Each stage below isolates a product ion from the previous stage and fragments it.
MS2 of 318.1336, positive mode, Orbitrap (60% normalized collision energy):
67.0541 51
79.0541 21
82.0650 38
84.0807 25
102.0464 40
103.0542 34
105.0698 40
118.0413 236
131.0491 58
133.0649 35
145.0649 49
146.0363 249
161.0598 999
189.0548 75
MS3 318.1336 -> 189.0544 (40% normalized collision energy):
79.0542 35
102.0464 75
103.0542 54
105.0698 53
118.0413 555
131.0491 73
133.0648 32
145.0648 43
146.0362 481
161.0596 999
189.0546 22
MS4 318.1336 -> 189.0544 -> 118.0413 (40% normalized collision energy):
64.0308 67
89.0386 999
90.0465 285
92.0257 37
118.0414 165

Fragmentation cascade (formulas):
C17H20NO5+ -(C6H11NO2)-> C11H9O3+ -(C3H3O2)-> C8H6O+
ADDUCT	[M+H]+
FORMULA	C17H19NO5
SMILES	COc1ccc2c(c1)C=C(C(=O)N1CCC(C(=O)O)CC1)CO2
